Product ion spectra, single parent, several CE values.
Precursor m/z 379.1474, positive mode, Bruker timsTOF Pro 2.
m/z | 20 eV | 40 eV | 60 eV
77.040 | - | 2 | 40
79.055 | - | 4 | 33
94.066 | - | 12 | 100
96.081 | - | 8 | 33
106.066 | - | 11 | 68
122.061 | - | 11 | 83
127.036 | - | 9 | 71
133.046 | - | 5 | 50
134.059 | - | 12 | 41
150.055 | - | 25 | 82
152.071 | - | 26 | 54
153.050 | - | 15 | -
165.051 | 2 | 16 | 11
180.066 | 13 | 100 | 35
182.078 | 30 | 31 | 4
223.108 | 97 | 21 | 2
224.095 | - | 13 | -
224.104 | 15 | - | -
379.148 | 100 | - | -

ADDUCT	[M+H]+
FORMULA	C19H20F2N2O4
SMILES	O=C(c1coc(C2CCOCC2)n1)N1CCOC(c2ccc(F)c(F)c2)C1
